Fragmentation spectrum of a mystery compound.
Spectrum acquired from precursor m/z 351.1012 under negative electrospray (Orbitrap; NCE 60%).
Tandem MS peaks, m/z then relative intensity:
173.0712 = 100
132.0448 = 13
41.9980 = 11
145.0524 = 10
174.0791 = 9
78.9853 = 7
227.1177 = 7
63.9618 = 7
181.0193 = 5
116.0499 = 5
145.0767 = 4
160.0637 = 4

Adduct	[M-H]-
Neutral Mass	352.1093
Formula	C16H20N2O5S
Smiles	CS(=O)(=O)N1CCc2cc(C(=O)N3CCCC(C(=O)O)C3)ccc21
